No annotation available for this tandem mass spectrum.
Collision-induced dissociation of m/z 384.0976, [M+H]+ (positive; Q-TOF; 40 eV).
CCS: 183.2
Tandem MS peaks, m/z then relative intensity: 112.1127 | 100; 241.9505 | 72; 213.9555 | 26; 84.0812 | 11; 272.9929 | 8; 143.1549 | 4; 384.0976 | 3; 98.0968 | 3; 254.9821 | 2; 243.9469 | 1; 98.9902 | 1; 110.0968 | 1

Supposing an [M+H]+ ion, M works out to 384.0976 - 1.0073 = 383.0903 Da.
Formula: C17H22ClN3OS2, +2.7 ppm, RDBE 8 (one of 149 candidates at 10 ppm).
What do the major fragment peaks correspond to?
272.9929 C10H10ClN2OS2+, loss of C7H13N
241.9505 C9H5ClNOS2+, loss of C8H18N2
213.9555 C8H5ClNS2+, loss of C9H18N2O
143.1549 C8H19N2+, loss of C9H4ClNOS2
112.1127 C7H14N+, loss of C10H9ClN2OS2
84.0812 C5H10N+, loss of C12H13ClN2OS2
Q: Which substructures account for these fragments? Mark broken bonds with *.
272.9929 *N(C)C(=O)Cc1csc(-c2ccc(Cl)s2)n1
241.9505 *C(=O)Cc1csc(-c2ccc(Cl)s2)n1
213.9555 *Cc1csc(-c2ccc(Cl)s2)n1
143.1549 *N(C)CC1CCCN1CC
Answer: 2-[2-(5-chlorothiophen-2-yl)-1,3-thiazol-4-yl]-N-[(1-ethylpyrrolidin-2-yl)methyl]-N-methylacetamide; C17H22ClN3OS2; CCN1CCCC1CN(C)C(=O)Cc1csc(-c2ccc(Cl)s2)n1
